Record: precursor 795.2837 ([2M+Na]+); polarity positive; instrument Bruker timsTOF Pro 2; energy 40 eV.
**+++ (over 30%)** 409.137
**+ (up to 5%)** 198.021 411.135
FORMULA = C18H24F2N2O3S
PRECURSOR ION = C36H48F4N4NaO6S2+
RDBE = 7
